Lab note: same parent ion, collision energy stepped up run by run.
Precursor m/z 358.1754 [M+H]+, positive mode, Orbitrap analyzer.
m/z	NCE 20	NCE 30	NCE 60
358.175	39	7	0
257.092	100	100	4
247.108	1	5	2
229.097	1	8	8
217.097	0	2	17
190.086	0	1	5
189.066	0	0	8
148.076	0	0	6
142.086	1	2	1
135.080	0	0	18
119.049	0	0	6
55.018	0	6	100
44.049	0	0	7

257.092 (C14H13N2O3+) is most intense at low collision energy but is overtaken by 55.018 (C3H3O+) at high collision energy.
What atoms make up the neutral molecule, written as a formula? C19H23N3O4
Molecular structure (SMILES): c1c(-c2ccc(OCC)cc2)ncn(CC(=O)NCC2CCCO2)c1=O
